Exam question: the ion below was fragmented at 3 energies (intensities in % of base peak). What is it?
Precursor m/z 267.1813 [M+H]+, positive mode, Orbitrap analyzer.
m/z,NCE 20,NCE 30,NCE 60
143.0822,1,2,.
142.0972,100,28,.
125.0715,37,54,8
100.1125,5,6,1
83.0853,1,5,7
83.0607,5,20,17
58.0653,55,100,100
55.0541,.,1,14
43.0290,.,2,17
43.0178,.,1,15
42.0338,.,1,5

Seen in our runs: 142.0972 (C6H12N3O+) tops the low-energy scan, 58.0653 (C3H8N+) tops the high-energy scan.
Question: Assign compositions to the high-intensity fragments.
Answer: 142.0972 C6H12N3O+, 125.0715 C6H9N2O+, 83.0607 C4H7N2+, 58.0653 C3H8N+, 55.0541 C4H7+, 43.0290 CH3N2+, 43.0178 C2H3O+
Question: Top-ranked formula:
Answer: C13H22N4O2
Question: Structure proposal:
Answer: Cc1nc(C(C)(C)NC(=O)NCC2CCCC2)no1
